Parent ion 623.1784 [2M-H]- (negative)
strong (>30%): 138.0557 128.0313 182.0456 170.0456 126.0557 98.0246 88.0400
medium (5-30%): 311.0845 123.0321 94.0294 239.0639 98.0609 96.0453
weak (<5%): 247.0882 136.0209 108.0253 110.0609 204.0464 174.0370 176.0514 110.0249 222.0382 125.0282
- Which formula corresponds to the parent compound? C14H14F2N2O4
- Which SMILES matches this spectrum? CC(NC(=O)C1CC(=O)N(c2ccc(F)cc2F)C1)C(=O)O
- Which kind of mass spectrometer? Bruker timsTOF Pro 2
- Collision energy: 60 eV
- Collision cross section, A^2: 237.7
